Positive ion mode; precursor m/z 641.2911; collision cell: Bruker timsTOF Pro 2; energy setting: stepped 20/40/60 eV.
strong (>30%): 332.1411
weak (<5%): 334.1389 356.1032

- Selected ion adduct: [2M+Na]+
- what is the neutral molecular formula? C15H23N3O2S
